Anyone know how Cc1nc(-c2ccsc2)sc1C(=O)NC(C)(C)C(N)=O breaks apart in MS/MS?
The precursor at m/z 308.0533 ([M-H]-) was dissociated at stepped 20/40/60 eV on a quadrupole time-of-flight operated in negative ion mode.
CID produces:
picco 308.054: 36 (C13H14N3O2S2-) | picco 179.995: 40 (C8H6NS2-) | picco 127.051: 100 (C5H7N2O2-) | picco 70.996: 54
